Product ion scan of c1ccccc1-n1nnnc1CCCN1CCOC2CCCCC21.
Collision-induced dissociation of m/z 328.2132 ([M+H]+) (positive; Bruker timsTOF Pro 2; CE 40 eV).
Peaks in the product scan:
Ion m/z	Relative	annotation
84.0811	6	C5H10N+
86.0602	2	C4H8NO+
92.0498	5	C6H6N+
104.0496	3
119.0607	4
131.0609	16
144.0814	3
146.0971	3
154.1233	38	C9H16NO+
159.0925	100
161.1070	5
174.1034	3
180.1387	4	C11H18NO+
182.1546	9	C11H20NO+
202.1335	3
209.1656	6
CCS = 179.2
